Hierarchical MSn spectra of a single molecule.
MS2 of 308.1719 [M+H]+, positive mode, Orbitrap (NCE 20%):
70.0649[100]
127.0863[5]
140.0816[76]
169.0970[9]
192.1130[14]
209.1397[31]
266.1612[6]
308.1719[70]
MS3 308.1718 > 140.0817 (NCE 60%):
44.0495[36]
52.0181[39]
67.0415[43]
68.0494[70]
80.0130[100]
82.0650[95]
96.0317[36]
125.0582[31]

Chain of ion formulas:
C14H22N5O3+ -(C8H12N2O2)-> C6H10N3O+
Formula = C14H21N5O3
Smiles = CC(=O)NCC(=O)N1CCC(Oc2ccc(N(C)C)nn2)C1
